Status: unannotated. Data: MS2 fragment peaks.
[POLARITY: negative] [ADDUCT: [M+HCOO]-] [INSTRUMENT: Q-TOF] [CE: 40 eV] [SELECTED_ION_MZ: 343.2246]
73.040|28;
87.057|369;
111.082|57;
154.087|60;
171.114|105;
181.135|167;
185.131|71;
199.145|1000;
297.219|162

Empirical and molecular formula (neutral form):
C16H30N2O3
functional_groups:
amide; alcohol
Structural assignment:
CC(C)CCC(=O)NCC(=O)NCC1(O)CCCCCC1
